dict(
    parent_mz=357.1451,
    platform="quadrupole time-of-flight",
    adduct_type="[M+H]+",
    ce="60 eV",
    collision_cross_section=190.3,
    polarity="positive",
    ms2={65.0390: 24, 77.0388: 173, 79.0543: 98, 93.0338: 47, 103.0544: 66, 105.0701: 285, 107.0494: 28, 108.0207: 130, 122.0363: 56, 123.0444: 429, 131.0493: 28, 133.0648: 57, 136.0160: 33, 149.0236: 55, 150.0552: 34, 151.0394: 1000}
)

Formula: C19H20N2O5
Smiles: COc1cc(C(=O)NC2COc3ccccc3C2)ccc1OCC(N)=O
